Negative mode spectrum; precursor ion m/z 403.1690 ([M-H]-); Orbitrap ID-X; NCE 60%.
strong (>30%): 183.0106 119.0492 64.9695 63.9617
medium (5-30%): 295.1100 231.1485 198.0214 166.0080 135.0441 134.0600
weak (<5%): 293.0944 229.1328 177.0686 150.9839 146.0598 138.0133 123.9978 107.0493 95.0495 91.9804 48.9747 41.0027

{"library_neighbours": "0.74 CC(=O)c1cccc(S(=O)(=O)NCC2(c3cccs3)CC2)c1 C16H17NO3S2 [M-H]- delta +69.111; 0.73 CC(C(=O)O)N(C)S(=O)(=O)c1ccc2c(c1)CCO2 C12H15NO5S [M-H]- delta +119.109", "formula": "C21H28N2O4S", "fragments": "198.0214 C8H8NO3S-; 183.0106 C8H7O3S-; 166.0080 C8H6O2S-; 134.0600 C8H8NO-; 119.0492 C8H7O-; 64.9695 HO2S-; 63.9617 O2S-", "rdbe": "9", "smiles": "CC(=O)c1cccc(S(=O)(=O)NCC2CCN(Cc3cc(C)oc3C)CC2)c1"}
